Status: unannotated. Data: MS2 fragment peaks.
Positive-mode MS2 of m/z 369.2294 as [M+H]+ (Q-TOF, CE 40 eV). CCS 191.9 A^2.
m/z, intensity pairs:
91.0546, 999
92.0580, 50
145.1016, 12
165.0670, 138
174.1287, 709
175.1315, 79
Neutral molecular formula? C21H28N4O2
2D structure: Cc1c(C(=O)N(C)C2CCN(Cc3ccccc3)CC2)nn2c1OCCC2
